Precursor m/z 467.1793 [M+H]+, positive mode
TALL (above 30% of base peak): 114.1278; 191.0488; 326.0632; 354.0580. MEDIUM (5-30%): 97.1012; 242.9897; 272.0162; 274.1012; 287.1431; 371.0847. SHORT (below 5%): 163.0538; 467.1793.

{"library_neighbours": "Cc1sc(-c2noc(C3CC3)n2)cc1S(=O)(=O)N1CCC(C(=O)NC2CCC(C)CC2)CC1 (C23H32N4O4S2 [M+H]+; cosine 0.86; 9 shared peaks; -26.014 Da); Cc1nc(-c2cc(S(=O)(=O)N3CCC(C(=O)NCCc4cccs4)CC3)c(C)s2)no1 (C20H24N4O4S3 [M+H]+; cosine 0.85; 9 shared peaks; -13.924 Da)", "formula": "C21H30N4O4S2", "class": "Piperidinecarboxylic acids and derivatives", "smiles": "C1(C)CCC(NC(=O)C2CCCN(S(=O)(=O)c3cc(-c4noc(CC)n4)cs3)C2)CC1", "name": "1-{[4-(5-ETHYL-1,2,4-OXADIAZOL-3-YL)THIOPHEN-2-YL]SULFONYL}-N-(4-METHYLCYCLOHEXYL)PIPERIDINE-3-CARBOXAMIDE", "instrument": "Orbitrap ID-X", "collision_energy": "30% (normalized)"}
